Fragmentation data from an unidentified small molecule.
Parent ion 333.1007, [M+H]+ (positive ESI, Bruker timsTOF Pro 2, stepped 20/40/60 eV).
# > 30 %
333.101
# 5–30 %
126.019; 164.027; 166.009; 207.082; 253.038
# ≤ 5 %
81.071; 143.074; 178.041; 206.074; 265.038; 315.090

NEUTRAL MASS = 332.0928
PRECURSOR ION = C17H18ClN2O3+
FORMULA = C17H17ClN2O3
RDBE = 10
SMILES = COc1cc(C(=O)N2CC3(CCCC3)c3cccc(Cl)c32)on1
